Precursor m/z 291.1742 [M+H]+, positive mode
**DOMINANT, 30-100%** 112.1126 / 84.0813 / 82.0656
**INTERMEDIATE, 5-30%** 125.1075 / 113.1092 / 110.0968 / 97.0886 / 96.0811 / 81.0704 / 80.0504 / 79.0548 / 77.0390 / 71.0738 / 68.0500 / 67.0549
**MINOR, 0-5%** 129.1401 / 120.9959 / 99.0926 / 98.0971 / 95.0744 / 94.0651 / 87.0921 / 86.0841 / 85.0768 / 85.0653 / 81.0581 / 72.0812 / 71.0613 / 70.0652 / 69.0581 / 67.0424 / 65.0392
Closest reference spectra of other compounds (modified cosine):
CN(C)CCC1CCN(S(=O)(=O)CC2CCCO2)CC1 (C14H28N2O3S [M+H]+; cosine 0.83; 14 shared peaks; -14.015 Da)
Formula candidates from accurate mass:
C13H26N2O3S (+1.8 ppm), C8H21F3N6O2 (-3.1 ppm), C16H22F4 (+4.0 ppm); 14 CHNOPSFCl formulas within 10 ppm
Which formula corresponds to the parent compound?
C13H26N2O3S
Identify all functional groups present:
tertiary amine; sulfonamide; pyrrolidine
Please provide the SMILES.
O=S(=O)(CC1CCCCO1)NC1CN(CC)CC1C
Instrument:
Bruker timsTOF Pro 2
Energy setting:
60 eV
Collision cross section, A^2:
167.0
